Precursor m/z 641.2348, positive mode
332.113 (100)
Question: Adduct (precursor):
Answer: [2M+Na]+
Question: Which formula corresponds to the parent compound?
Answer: C16H15N5O2
Question: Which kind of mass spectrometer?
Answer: Bruker timsTOF Pro 2
Question: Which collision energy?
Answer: 60 eV
Question: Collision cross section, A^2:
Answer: 262.4
